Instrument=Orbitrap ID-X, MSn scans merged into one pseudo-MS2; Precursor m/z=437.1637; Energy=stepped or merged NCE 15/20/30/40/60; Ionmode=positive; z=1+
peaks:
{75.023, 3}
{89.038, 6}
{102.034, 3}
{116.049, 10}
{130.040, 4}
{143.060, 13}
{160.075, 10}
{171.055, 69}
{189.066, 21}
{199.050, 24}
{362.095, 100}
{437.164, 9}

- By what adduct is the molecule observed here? [M+H]+
- Which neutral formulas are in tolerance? C23H24N4O3S (-1.1 ppm), C18H27F3N4OS2 (-3.2 ppm), C23H22ClFN6 (-3.3 ppm); 108 CHNOPSFCl formulas within 5 ppm
- Molecular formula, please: C23H24N4O3S
- Annotate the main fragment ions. 362.095 C20H16N3O2S+; 89.038 C7H5+
- 2D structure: COCCNC(=O)CSc1nc2c([nH]c3ccccc32)c(=O)n1-c1cccc(C)c1C
